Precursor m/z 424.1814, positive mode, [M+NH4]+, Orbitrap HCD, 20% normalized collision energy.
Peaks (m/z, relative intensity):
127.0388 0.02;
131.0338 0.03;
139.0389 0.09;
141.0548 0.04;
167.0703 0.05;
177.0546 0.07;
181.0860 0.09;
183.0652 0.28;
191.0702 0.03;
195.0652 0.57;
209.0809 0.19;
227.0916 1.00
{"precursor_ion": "C17H30NO11+", "formula": "C17H26O11", "class": "Organic oxygen compounds > Organooxygen compounds > Carbohydrates and carbohydrate conjugates", "groups": "ester; alcohol; methoxy; glycoside", "smiles": "COC(=O)C1=COC(OC2OC(CO)C(O)C(O)C2O)C2C(C)OC(O)CC12", "name": "Morroniside"}
